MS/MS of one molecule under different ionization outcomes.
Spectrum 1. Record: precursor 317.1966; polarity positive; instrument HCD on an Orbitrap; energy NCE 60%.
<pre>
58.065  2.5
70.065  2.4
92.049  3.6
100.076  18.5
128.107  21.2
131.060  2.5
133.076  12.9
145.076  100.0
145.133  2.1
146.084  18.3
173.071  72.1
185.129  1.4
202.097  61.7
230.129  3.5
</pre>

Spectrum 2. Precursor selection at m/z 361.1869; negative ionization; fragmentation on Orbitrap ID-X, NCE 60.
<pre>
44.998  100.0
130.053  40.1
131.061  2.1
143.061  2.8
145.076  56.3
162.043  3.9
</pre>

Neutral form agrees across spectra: 316.1893 from 317.1966 as [M+H]+; 316.1887 from 361.1869 as [M+HCOO]-.
1. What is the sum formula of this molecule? C17H24N4O2
2. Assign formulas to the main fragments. from the [M+HCOO]- precursor, 145.076 C9H9N2-, 130.053 C8H6N2-
3. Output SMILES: Cc1nc2ccccc2n1CC(=O)NCCCN1CCOCC1
